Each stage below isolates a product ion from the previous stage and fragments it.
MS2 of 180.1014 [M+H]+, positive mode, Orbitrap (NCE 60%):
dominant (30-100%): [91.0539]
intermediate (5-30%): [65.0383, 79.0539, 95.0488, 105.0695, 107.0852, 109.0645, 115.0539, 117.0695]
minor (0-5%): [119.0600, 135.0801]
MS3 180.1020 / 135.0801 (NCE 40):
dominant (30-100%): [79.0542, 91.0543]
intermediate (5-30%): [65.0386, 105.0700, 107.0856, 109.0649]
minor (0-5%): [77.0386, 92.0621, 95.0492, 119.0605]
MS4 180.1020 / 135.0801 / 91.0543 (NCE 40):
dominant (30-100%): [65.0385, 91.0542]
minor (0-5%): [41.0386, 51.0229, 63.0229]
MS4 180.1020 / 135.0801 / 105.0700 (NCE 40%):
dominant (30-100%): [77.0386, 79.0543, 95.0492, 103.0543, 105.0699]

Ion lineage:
C10H14NO2+, minus CH3NO gives C9H11O+, minus C2H4O gives C7H7+
C10H14NO2+, minus CH3NO gives C9H11O+, minus CH2O gives C8H9+
{"formula": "C10H13NO2", "smiles": "Cc1cc(C)cc(C(N)C(=O)O)c1"}
